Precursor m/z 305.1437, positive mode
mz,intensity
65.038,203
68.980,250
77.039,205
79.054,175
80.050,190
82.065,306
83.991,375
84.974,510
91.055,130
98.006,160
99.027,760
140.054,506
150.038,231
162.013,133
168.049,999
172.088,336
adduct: [M+H]+
formula: C15H20N4OS
fragments: 168.049 C8H10NOS+, 140.054 C7H10NS+, 83.991 C3H2NS+
groups: amide; pyrazole; thiazole
smiles: CC(C)Cc1nc(C(=O)Nc2cc(C3CC3C)n[nH]2)cs1
name: N-[3-(2-methylcyclopropyl)-1H-pyrazol-5-yl]-2-(2-methylpropyl)-1,3-thiazole-4-carboxamide
instrument: Bruker timsTOF Pro 2
collision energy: 60 eV
ccs: 180.4
